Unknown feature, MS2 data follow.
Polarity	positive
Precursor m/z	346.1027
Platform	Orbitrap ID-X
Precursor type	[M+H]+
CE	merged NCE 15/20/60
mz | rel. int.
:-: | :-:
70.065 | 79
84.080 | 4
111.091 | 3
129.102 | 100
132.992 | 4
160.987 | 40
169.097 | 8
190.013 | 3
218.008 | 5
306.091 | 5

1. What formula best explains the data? C14H17F2N3O3S
2. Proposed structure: CNC(=O)C1CCCN1C(=O)CNC(=O)c1ccsc1C(F)F
